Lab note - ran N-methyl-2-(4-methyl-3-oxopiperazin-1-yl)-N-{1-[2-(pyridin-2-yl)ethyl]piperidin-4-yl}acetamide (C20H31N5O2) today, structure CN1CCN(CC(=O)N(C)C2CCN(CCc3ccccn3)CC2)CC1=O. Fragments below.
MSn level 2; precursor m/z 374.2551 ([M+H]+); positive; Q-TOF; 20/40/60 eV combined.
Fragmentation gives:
masses: [96.0810,98.0965,99.0918,125.0715,127.0869,153.0661,281.1975,374.2560]
heights: [56,15,63,9,48,7,35,100]
CCS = 193.0
